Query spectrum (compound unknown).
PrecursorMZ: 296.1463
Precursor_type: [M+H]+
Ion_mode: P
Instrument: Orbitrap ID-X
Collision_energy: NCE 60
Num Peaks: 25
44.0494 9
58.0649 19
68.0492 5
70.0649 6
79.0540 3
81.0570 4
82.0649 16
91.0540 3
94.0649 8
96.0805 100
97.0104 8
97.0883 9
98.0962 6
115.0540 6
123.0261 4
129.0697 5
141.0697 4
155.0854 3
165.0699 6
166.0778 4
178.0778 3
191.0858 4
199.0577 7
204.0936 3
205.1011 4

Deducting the [M+H]+ adduct from the precursor gives 296.1463 - 1.0073 = 295.1390 Da.
The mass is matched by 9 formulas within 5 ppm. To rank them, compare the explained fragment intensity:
C19H21NS -1.5 ppm, 100%
C9H19F2N7S -0.2 ppm, 92%
C11H17N7O3 -0.9 ppm, 84%
C16H19F2NO2 +2.2 ppm, 83%
Highest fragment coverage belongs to C19H21NS, which deviates by -1.5 ppm and has RDBE 10.
Peak-by-peak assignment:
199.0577 C13H11S+, loss of C6H11N
165.0699 C13H9+, loss of C6H13NS
97.0883 C6H11N+, loss of C13H11S
97.0104 C5H5S+, loss of C14H17N
96.0805 C6H10N+, loss of C13H12S
94.0649 C6H8N+, loss of C13H14S
82.0649 C5H8N+, loss of C14H14S
58.0649 C3H8N+, loss of C16H14S
44.0494 C2H6N+, loss of C17H16S
Explained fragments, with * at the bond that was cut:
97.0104 *Cc1sccc1*
82.0649 *CCN(C)CC*
How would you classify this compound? Cycloheptathiophenes
Annotated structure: Pizotifen (C19H21NS), CN1CCC(=C2c3ccccc3CCc3sccc32)CC1
